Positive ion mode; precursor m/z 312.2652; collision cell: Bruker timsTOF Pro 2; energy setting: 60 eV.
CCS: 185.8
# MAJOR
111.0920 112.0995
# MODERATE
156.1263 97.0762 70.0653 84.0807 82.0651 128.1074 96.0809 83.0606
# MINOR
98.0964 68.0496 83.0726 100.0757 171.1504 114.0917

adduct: [M+H]+
formula: C17H33N3O2
groups: amide, methoxy, tertiary amine, piperazine
smiles: COCCN1CCN(CCC(=O)NC2CCCCC2)CC1C
